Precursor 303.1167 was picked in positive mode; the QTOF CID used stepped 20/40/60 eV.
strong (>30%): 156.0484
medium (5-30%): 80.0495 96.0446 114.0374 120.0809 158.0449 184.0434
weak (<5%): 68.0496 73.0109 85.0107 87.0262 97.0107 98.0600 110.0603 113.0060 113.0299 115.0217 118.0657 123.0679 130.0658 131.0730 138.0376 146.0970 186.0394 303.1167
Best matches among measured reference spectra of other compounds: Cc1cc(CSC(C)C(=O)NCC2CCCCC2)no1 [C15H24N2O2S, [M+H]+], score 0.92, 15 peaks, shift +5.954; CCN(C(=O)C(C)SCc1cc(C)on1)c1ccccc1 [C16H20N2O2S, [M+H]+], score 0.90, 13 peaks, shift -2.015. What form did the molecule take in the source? [M+H]+. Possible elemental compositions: C11H21F3N2S2 (-1.3 ppm), C16H18N2O2S (+1.7 ppm), C13H17ClF2N4 (-5.2 ppm), C12H18N2O7 (-6.5 ppm), C16H15FN2O3 (+9.1 ppm); 49 CHNOPSFCl formulas within 10 ppm. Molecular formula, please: C16H18N2O2S. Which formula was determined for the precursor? C16H19N2O2S+. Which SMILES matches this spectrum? Cc1cc(CSC(C)C(=O)N2CCc3ccccc32)no1.
